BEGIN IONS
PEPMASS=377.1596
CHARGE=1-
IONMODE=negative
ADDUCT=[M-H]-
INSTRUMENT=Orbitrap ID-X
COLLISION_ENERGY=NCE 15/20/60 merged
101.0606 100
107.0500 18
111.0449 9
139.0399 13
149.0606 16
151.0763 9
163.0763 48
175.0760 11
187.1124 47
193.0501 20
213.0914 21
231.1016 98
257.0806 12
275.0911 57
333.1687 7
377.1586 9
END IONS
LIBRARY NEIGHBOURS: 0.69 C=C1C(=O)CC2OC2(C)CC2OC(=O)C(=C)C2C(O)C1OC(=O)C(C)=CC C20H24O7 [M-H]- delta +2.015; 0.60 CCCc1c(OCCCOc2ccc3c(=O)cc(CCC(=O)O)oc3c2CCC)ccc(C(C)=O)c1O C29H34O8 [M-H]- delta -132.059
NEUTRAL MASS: 378.1679
CANDIDATE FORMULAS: C17H26N6S2 (+2.2 ppm), C20H26O7 (-2.6 ppm), C16H22F4N4O2 (-2.7 ppm), C15H28FN4O2PS (+3.7 ppm), C21H30O2S2 (-4.9 ppm); 45 CHNOPSFCl formulas within 5 ppm
FORMULA: C20H26O7
RDBE: 8
GROUPS: ester, lactone, ketone, alcohol
SMILES: CC(CC)C(=O)OC1C2OC(=O)C(=C)C2CC(=O)C(C)C1(O)C(=O)C=CC
REPORTED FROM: Ratibida columnifera
